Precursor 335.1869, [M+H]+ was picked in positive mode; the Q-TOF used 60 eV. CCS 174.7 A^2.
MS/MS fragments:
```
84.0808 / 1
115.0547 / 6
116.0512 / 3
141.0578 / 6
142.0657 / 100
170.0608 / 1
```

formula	C20H22N4O
groups	amide; benzene ring; pyridine; pyrrolidine; pyrazole
smiles	Cc1cnn(CC2CCCN2C(=O)Cc2cccc3cccnc23)c1
